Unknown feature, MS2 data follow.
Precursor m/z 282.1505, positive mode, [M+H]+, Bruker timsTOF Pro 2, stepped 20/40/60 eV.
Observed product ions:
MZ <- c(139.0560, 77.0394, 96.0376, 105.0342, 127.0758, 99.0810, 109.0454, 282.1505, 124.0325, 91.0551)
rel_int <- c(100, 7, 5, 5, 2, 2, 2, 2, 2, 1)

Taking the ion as [M+H]+, the neutral mass is 282.1505 - 1.0073 = 281.1432 Da.
formula_candidates=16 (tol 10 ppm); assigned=C15H20FNO3; error=+1.8 ppm; rdbe=6
Main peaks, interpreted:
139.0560 C8H8FO+, loss of C7H13NO2
96.0376 C6H5F+, loss of C9H16NO3
For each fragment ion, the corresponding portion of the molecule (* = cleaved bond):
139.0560 *Cc1ccc(OC)c(F)c1
96.0376 *c1ccc(*)c(F)c1
Verdict: C(NC(=O)C1CCCOC1C)c1ccc(OC)c(F)c1 (formula C15H20FNO3).
